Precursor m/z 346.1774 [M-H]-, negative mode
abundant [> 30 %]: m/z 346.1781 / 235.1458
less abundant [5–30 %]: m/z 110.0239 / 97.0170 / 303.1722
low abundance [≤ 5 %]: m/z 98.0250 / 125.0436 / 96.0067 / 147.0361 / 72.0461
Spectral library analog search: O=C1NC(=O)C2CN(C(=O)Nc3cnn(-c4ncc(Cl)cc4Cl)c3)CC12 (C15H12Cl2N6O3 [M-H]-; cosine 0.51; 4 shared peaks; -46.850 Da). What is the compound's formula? C18H25N3O4. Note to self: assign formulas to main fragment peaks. 303.1722 C17H23N2O3-, 235.1458 C13H19N2O2-, 110.0239 C5H4NO2-, 98.0250 C4H4NO2-, 97.0170 C4H3NO2-. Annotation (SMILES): NC(=O)c1ccc(C(=O)NCC2(O)CN(CC3CCC4CC4C3)C2)o1. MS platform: Bruker timsTOF Pro 2. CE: 20/40/60 eV combined. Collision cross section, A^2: 197.6.
